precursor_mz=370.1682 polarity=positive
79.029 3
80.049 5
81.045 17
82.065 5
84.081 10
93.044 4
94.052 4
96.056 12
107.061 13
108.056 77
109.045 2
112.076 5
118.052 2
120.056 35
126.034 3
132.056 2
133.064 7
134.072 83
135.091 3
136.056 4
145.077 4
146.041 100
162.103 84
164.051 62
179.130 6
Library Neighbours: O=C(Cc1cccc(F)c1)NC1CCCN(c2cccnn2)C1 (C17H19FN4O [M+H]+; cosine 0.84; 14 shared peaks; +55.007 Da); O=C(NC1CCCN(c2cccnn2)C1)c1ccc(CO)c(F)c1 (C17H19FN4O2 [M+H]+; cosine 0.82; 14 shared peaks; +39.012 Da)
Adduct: [M+H]+
Neutral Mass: 369.1601
Candidate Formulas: C19H20FN5O2 (+2.2 ppm), C16H24ClF4N3 (+3.9 ppm), C15H26ClF2N3O3 (-5.8 ppm), C14H27NO10 (-7.0 ppm), C16H21F6N3 (-8.2 ppm); 60 CHNOPSFCl formulas within 10 ppm
Formula: C19H20FN5O2
Rdbe: 12
Groups: amide; lactam; benzene ring; piperidine; aryl fluoride
Name: 7-fluoro-2-oxo-N-[1-(pyridazin-3-yl)piperidin-3-yl]-1,2,3,4-tetrahydroquinoline-4-carboxamide
Smiles: O=C1CC(C(=O)NC2CCCN(c3cccnn3)C2)c2ccc(F)cc2N1
Instrument: Bruker timsTOF Pro 2
Collision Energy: 60 eV
Ccs: 179.2
